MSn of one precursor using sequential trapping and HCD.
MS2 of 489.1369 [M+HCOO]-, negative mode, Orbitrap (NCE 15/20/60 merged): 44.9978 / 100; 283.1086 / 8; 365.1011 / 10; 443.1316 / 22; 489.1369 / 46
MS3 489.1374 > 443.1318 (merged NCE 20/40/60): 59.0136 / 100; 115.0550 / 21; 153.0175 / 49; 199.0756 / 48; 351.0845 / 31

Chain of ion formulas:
C25H26FO7S- -(CH2O2)-> C24H24FO5S-
FORMULA: C24H25FO5S
NAME: Canagliflozin
SMILES: Cc1ccc(C2OC(CO)C(O)C(O)C2O)cc1Cc1ccc(-c2ccc(F)cc2)s1
